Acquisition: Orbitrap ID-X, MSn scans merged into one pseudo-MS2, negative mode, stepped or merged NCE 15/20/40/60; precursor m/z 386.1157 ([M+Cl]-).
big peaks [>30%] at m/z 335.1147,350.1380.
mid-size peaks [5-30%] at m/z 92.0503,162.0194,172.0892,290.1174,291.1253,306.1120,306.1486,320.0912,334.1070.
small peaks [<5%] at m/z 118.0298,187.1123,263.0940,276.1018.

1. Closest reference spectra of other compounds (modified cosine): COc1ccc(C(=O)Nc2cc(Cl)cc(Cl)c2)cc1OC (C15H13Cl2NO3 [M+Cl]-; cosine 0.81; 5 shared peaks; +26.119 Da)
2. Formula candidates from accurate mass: C8H24Cl2FN9O (-0.5 ppm), C21H21NO4 (-2.2 ppm), C15H26ClNO6 (+4.1 ppm); 32 CHNOPSFCl formulas within 5 ppm
3. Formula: C21H21NO4
4. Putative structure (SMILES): CC1(C)C(=O)C(C)(C)c2cc(C(=O)Nc3ccc(C(=O)O)cc3)ccc21
